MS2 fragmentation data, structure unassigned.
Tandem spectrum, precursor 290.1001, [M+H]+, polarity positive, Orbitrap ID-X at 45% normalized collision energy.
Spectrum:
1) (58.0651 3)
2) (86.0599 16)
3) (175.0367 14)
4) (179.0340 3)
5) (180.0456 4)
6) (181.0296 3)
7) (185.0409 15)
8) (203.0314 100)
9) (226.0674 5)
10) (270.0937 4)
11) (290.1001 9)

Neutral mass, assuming [M+H]+: 290.1001 - 1.0073 = 289.0928 Da.
Against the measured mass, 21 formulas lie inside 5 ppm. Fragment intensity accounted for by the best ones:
C8H20FN3O3S2 -0.7 ppm, 94%
C13H14F3NO3 +0.8 ppm, 98%
C11H11N7O3 +1.7 ppm, 91%
C11H19N3O2S2 +3.3 ppm, 93%
C7H15F3N5O2P +4.4 ppm, 96%
Looks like C13H14F3NO3 is the answer: fragments fit, +0.8 ppm, RDBE 6.
Explaining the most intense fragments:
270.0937 C13H14F2NO3+, loss of hydrogen fluoride (FH)
226.0674 C11H10F2NO2+, loss of C2H5FO
203.0314 C9H6F3O2+, loss of morpholine (C4H9NO)
185.0409 C9H7F2O2+, loss of C4H8FNO
180.0456 C9H7FNO2+, loss of C4H8F2O
175.0367 C8H6F3O+, loss of C5H9NO2
86.0599 C4H8NO+, loss of C9H7F3O2
Hence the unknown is O=C(O)c1ccc(CN2CCOCC2)c(C(F)(F)F)c1, corresponding to C13H14F3NO3.
Isomers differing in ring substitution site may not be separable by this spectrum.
